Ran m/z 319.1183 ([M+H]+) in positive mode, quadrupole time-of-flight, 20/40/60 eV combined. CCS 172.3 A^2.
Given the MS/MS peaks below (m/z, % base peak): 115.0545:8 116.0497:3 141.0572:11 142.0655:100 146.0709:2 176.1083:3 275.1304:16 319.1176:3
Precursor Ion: C18H15N4O2+
Formula: C18H14N4O2
Groups: carboxylic acid; aniline nitrogen; benzene ring; pyridine; pyrazole
Smiles: O=C(O)c1n[nH]c2ccc(NCc3cccc4cccnc34)cc12
